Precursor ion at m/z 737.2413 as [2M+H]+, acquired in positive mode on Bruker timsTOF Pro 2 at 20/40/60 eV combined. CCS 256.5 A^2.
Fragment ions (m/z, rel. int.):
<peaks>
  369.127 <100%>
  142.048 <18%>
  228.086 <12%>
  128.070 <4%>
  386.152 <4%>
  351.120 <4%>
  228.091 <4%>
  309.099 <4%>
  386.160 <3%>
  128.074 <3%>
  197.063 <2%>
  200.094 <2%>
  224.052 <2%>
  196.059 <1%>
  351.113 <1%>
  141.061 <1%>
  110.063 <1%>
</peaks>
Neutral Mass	368.1184
Formula	C17H18F2N2O5
Groups	carboxylic acid; amide; lactam; benzene ring; morpholine; aryl fluoride
Smiles	O=C(O)CC1CN(C(=O)C2CC(=O)N(c3ccc(F)cc3F)C2)CCO1
